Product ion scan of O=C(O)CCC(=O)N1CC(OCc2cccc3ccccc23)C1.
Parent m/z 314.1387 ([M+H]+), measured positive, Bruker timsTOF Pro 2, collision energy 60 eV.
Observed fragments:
115.055 <56>
128.062 <3> <C10H8+>
141.070 <100> <C11H9+>
151.054 <4> <C12H7+>
152.063 <27> <C12H8+>
165.071 <21> <C13H9+>
167.087 <5> <C13H11+>
178.078 <6> <C14H10+>
CCS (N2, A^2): 172.9
